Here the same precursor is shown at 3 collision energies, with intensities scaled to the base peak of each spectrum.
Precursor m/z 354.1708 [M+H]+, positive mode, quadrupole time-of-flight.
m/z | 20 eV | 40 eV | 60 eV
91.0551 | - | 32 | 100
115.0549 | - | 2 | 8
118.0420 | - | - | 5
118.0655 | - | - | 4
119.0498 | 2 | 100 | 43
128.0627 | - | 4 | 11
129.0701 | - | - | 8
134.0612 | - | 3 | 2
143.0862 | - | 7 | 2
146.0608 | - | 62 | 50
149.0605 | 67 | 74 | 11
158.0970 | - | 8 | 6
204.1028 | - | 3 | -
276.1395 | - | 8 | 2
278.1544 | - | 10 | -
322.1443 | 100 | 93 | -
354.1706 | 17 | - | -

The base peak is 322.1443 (C20H20NO3+) when the collision energy is low and 91.0551 (C7H7+) when it is high.
1. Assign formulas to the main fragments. 322.1443 C20H20NO3+, 149.0605 C9H9O2+, 146.0608 C9H8NO+, 128.0627 C10H8+, 119.0498 C8H7O+, 91.0551 C7H7+
2. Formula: C21H23NO4
3. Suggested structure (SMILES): COCc1ccccc1C(=O)N1CCC(C(=O)O)(c2ccccc2)CC1
